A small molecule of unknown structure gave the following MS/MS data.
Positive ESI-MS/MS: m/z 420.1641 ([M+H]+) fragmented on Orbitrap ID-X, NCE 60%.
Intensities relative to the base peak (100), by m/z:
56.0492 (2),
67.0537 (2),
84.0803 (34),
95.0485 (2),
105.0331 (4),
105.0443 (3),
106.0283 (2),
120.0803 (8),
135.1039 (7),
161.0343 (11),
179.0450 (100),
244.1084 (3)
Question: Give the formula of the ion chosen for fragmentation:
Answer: C20H21F3N5O2+
Question: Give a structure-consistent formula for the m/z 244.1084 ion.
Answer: C13H14N3O2+
Question: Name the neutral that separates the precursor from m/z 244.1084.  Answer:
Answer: C7H7F3N2
Question: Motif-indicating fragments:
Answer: 84.0803 = tetrahydropyridinium (piperidine type)
Question: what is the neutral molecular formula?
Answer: C20H20F3N5O2
Question: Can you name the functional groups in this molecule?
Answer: amide; aniline nitrogen; pyridine; piperidine; furan; pyrazole; trifluoromethyl
Question: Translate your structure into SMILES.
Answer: CN(c1ncccc1C(F)(F)F)C1CCCN(C(=O)c2cc(-c3ccco3)[nH]n2)C1
